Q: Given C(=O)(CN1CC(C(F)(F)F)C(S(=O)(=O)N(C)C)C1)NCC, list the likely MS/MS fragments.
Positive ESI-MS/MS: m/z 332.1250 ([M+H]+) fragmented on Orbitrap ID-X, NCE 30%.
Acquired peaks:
332.124 = 3.1 C11H21F3N3O3S+, 259.072 = 100.0 C8H14F3N2O2S+, 243.077 = 2.2, 223.105 = 12.7 C9H14F3N2O+, 216.030 = 4.9 C6H9F3NO2S+, 152.068 = 9.4 C6H9F3N+, 150.053 = 79.5 C6H7F3N+, 58.065 = 3.6 C3H8N+
